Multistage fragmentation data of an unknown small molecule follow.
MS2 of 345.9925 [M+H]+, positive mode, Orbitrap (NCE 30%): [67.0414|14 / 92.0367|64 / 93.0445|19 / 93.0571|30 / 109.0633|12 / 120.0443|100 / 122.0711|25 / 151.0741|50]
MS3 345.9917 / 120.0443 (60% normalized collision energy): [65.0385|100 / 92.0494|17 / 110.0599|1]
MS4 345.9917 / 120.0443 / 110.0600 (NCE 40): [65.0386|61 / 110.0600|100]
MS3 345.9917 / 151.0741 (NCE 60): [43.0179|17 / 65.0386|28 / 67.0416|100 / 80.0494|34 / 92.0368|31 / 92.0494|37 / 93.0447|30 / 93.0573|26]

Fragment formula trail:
C13H11Cl3N3O2+, minus C6H2Cl3O gives C7H9N3O+
Molecular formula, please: C13H10Cl3N3O2
Which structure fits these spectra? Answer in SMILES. O=C(COc1c(Cl)cc(Cl)cc1Cl)NN=Cc1ccc[nH]1
